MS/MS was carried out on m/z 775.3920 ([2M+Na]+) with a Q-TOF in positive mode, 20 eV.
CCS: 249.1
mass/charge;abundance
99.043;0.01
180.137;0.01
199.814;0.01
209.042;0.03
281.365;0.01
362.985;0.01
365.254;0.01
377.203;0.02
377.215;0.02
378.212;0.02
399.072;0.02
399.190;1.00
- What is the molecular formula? C21H24N6O
- SMILES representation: n1cccc(NC(=O)N2Cc3ccccc3N(C)CC2CC)c1-n1cccn1
